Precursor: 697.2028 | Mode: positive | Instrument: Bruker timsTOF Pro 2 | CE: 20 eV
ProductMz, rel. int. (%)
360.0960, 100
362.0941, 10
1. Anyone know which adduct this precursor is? [2M+Na]+
2. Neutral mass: 337.1060
3. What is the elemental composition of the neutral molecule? C16H17F2N3OS
